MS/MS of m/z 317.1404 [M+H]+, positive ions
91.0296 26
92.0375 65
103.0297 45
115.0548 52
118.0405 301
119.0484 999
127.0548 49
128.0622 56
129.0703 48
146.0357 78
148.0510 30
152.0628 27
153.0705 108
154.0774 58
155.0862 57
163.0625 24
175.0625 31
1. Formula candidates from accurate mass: C16H25FOS2 (+0.1 ppm), C16H17FN4O2 (-1.4 ppm), C19H16N4O (+2.3 ppm), C12H21N4O4P (+9.7 ppm); 47 CHNOPSFCl formulas within 10 ppm
2. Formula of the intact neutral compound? C19H16N4O
3. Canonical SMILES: O=C(NCCc1cccc2ccccc12)c1cnc2[nH]cnc2c1
4. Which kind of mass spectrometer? Bruker timsTOF Pro 2
5. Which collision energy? 60 eV
6. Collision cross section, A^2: 173.4
